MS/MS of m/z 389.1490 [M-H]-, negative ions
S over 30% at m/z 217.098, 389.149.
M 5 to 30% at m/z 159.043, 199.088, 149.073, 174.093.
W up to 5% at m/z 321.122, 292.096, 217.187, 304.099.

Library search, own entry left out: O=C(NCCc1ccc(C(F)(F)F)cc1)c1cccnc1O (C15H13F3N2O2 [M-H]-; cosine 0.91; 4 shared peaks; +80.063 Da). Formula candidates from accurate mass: C21H21F3N2O2 (+2.0 ppm), C15H23FN4O7 (+3.1 ppm), C18H25ClF6 (+3.5 ppm), C11H25ClF2N8OS (+8.8 ppm), C15H28F2O7S (+10.0 ppm); 123 CHNOPSFCl formulas within 10 ppm. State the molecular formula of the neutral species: C21H21F3N2O2. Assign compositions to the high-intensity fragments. 217.098 C12H13N2O2-; 199.088 C12H11N2O-; 159.043 C8H6F3-. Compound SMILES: CN(C(=O)C1CC1)c1ccccc1C(=O)NCCc1ccc(C(F)(F)F)cc1. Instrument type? Bruker timsTOF Pro 2. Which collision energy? 20 eV. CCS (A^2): 192.0.
